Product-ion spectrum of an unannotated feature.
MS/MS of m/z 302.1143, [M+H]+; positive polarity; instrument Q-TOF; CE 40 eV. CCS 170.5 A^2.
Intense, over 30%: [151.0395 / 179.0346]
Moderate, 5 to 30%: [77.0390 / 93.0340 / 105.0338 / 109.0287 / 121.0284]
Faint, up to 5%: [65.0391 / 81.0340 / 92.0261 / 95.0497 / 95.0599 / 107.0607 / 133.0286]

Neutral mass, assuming [M+H]+: 302.1143 - 1.0073 = 301.1070 Da.
Neutral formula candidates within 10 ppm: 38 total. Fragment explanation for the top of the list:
C12H16FN3O5 -1.2 ppm, 100%
C15H15N3O4 +2.5 ppm, 100%
C13H12FN7O -5.7 ppm, 100%
C9H16N7O3P +6.0 ppm, 100%
Equal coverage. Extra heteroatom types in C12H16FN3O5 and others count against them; C15H15N3O4 stands (+2.5 ppm, RDBE 10).
Formulas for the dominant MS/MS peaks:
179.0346 C9H7O4+, loss of C6H9N3
151.0395 C8H7O3+, loss of C7H9N3O
121.0284 C7H5O2+, loss of C8H11N3O2
105.0338 C7H5O+, loss of C8H11N3O3; benzoyl
93.0340 C6H5O+, loss of C9H11N3O3
Possible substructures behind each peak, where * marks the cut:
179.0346 *C(=O)c1cccc(OCC(=O)O)c1
151.0395 *c1cccc(OCC(=O)O)c1
121.0284 *Oc1cccc(C(*)=O)c1
93.0340 *Oc1cccc(*)c1
Compound: O=C(O)COc1cccc(C(=O)N2CCc3[nH]ncc3C2)c1; Formula: C15H15N3O4
